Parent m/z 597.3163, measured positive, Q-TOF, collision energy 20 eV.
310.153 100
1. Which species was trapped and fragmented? [2M+Na]+
2. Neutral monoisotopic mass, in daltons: 287.1634
3. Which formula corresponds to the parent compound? C16H21N3O2
4. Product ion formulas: 310.153 C16H21N3NaO2+
